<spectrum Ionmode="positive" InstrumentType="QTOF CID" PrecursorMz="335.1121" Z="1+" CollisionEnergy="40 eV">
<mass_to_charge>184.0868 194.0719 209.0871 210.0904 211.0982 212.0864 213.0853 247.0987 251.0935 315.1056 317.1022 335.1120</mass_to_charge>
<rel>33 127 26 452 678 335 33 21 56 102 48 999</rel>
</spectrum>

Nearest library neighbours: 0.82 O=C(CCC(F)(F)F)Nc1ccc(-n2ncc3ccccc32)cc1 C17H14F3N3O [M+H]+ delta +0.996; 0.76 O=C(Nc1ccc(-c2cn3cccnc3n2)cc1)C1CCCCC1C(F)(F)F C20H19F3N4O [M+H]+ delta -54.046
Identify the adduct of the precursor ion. [M+H]+
Possible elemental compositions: C16H13F3N4O (+2.0 ppm), C9H10F4N10 (+6.6 ppm), C9H23ClN4O5S (-8.8 ppm); 81 CHNOPSFCl formulas within 10 ppm
Identify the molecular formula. C16H13F3N4O
Write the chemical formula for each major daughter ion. 317.1022 C16H12F3N4+, 315.1056 C16H13F2N4O+, 251.0935 C14H11N4O+, 211.0982 C12H11N4+
Predicted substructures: amide, benzene ring, pyridine, imidazole, trifluoromethyl
Which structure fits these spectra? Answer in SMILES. O=C(CCC(F)(F)F)Nc1ccc2[nH]c(-c3ccccn3)nc2c1
Compound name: 4,4,4-trifluoro-N-[2-(pyridin-2-yl)-1H-1,3-benzodiazol-5-yl]butanamide
